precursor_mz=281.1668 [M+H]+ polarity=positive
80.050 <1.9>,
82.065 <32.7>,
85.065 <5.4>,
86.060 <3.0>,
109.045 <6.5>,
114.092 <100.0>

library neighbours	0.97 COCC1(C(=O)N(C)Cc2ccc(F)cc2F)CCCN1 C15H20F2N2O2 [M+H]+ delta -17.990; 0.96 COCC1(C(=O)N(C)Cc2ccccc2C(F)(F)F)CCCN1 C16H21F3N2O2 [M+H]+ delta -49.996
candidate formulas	C17H25ClO (+0.5 ppm), C8H21FN8S (+0.5 ppm), C15H21FN2O2 (+2.9 ppm); 13 CHNOPSFCl formulas within 10 ppm
formula	C15H21FN2O2
fragments	114.092 C6H12NO+, 109.045 C7H6F+, 86.060 C4H8NO+, 85.065 C5H9O+, 82.065 C5H8N+
smiles	COCC1(C(=O)N(C)Cc2ccccc2F)CCCN1
instrument	Bruker timsTOF Pro 2
collision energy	40 eV
ccs	162.8
